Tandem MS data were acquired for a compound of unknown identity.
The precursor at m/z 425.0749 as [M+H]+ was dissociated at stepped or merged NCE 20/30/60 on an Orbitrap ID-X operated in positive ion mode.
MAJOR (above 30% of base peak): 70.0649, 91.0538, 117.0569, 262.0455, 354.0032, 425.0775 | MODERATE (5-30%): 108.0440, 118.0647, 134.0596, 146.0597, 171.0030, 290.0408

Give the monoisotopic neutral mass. 424.0682. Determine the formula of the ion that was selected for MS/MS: C19H22ClN2O3S2+. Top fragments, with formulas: 262.0455 C14H13ClNS+; 146.0597 C9H8NO+; 118.0647 C8H8N+; 117.0569 C8H7N+; 70.0649 C4H8N+. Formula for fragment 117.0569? C8H7N+. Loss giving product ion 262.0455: C5H9NO3S. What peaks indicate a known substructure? 70.0649 = pyrrolinium (proline/pyrrolidine immonium). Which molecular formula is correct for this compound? C19H21ClN2O3S2. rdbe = 10. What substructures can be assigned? amide, sulfonamide, thioether, benzene ring, pyrrolidine, aryl chloride. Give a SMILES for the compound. CC(Sc1ccc(Cl)cc1)C(=O)Nc1ccc(S(=O)(=O)N2CCCC2)cc1. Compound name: 2-[(4-chlorophenyl)sulfanyl]-N-[4-(1-pyrrolidinylsulfonyl)phenyl]propanamide.
